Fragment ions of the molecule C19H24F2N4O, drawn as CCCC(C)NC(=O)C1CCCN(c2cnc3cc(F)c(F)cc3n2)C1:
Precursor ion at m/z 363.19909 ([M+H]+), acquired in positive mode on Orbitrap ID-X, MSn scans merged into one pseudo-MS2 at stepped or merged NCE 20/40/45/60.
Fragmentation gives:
m/z: 67.05415 94.06508 194.05253 220.06821 248.09948 275.11050 276.09446 363.19881
I(rel): 35 26 40 32 69 28 50 100
ion: [C5H7+] [C6H8N+] [C9H6F2N3+] [C11H8F2N3+] [C13H12F2N3+] [C14H13F2N4+] [C14H12F2N3O+] [C19H25F2N4O+]
